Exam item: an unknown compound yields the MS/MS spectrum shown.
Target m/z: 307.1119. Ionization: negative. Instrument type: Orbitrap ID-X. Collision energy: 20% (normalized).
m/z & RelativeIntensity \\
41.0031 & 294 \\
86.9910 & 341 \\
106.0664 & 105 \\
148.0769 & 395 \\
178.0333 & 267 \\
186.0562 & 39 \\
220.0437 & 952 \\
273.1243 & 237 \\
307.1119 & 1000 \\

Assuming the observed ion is [M-H]-, M is 307.1119 + 1.0073 = 308.1192 Da.
Mass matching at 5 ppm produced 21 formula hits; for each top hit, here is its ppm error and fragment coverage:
C15H20N2O3S -0.9 ppm, 100%
C10H21ClN6OS +1.8 ppm, 90%
C9H21N6O2PS +2.4 ppm, 100%
C8H17FN8O2S +4.1 ppm, 91%
Rather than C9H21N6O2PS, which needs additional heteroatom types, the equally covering C15H20N2O3S is selected (-0.9 ppm, RDBE 7).
Peak-by-peak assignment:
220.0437 C11H10NO2S-, loss of morpholine (C4H9NO)
178.0333 C9H8NOS-, loss of C6H11NO2
148.0769 C9H10NO-, loss of C6H9NO2S
106.0664 C7H8N-, loss of C8H11NO3S
86.9910 C3H3OS-, loss of C12H16N2O2
41.0031 C2HO-, loss of C13H18N2O2S
Annotation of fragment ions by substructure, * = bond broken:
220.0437 *C(=O)CSCC(=O)Nc1ccc(C)cc1
178.0333 *SCC(=O)Nc1ccc(C)cc1
148.0769 *CC(=O)Nc1ccc(C)cc1
106.0664 *Nc1ccc(C)cc1
Record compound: N-(4-methylphenyl)-2-{[2-(4-morpholinyl)-2-oxoethyl]sulfanyl}acetamide [C15H20N2O3S] Cc1ccc(NC(=O)CSCC(=O)N2CCOCC2)cc1
